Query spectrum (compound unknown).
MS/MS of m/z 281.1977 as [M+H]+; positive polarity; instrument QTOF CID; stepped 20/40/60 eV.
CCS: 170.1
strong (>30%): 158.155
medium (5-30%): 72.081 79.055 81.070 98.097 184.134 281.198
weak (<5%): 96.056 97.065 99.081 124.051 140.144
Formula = C14H24N4O2
Groups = urea, pyrazole
Name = 3-(1-methyl-1H-pyrazol-4-yl)-1-[(oxan-2-yl)methyl]-1-propylurea
Smiles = CCCN(CC1CCCCO1)C(=O)Nc1cnn(C)c1
